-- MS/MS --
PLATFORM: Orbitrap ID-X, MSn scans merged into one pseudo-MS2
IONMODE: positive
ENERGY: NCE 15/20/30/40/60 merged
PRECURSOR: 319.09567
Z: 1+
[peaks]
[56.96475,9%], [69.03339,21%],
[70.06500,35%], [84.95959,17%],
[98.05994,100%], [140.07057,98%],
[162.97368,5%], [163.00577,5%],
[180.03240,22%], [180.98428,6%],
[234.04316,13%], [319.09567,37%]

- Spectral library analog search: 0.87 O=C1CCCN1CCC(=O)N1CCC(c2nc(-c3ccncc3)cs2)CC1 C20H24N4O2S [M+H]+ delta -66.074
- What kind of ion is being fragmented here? [M+H]+
- Which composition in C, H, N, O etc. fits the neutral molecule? C15H15ClN4O2
- Best-matching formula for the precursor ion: C15H16ClN4O2+
- What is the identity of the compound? N-(6-chloro-1,8-naphthyridin-2-yl)-3-(2-oxopyrrolidin-1-yl)propanamide
- Identify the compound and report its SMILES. O=C(CCN1CCCC1=O)Nc1ccc2cc(Cl)cnc2n1
